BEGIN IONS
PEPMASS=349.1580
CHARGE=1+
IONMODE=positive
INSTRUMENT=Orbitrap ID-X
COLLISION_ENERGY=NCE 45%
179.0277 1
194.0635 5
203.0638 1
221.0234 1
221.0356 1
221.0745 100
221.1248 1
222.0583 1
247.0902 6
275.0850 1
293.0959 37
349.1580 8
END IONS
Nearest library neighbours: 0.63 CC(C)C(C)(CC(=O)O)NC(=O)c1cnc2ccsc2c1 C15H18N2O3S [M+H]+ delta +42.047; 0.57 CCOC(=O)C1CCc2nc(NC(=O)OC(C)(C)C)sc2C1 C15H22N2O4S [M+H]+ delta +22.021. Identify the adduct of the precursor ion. [M+H]+. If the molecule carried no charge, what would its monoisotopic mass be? 348.1508. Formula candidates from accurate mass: C18H24N2O3S (-0.1 ppm), C10H20N8O6 (+0.4 ppm), C17H26ClFO4 (+1.0 ppm), C19H17FN6 (+2.4 ppm), C13H24F4N2O2S (+3.6 ppm); 37 CHNOPSFCl formulas within 5 ppm. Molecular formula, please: C18H24N2O3S. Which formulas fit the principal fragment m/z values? 293.0959 C14H17N2O3S+, 247.0902 C13H15N2OS+, 221.0745 C11H13N2OS+. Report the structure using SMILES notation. CCCCOC(=O)C(C)n1cnc2sc3c(c2c1=O)CCC(C)C3.
